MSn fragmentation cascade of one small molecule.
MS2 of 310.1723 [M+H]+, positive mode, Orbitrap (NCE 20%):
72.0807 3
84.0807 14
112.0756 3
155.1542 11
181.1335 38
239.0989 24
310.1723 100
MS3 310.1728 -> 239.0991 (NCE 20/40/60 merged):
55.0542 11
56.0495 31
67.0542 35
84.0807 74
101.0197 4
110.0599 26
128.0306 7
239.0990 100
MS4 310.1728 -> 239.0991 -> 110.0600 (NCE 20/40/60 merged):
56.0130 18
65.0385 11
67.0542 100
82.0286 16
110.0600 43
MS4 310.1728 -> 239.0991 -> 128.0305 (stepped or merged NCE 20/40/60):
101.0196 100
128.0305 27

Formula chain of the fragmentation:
C16H22F2N3O+ -(C4H9N)-> C12H13F2N2O+ -(C6H5F2N)-> C6H8NO+
C16H22F2N3O+ -(C4H9N)-> C12H13F2N2O+ -(C6H9NO)-> C6H4F2N+
Question: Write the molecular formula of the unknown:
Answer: C16H21F2N3O
Question: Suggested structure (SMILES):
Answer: c1(F)ccc(F)cc1NC(=O)N1CCCC(N2CCCC2)C1
